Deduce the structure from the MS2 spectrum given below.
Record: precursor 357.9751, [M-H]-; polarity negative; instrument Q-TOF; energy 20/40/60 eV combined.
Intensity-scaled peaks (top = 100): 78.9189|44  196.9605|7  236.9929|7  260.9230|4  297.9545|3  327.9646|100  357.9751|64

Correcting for [M-H]-, the parent compound comes out at 357.9751 + 1.0073 = 358.9824 Da.
Elemental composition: C13H14BrNO4S, -0.9 ppm, RDBE 7.
Formulas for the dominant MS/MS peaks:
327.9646 C12H11BrNO3S-, loss of formaldehyde (CH2O)
260.9230 C8H6BrO3S-, loss of C5H7NO
196.9605 C8H6BrO-, loss of C5H7NO3S
78.9189 Br-, loss of C13H13NO4S; bromide
Substructure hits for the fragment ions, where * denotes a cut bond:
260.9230 *S(=O)(=O)c1cc(Br)cc2c1OCC2
196.9605 *c1cc(Br)cc2c1OCC2
The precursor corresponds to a C13H14BrNO4S species with structure O=S(=O)(NC1C2COCC21)c1cc(Br)cc2c1OCC2.
Can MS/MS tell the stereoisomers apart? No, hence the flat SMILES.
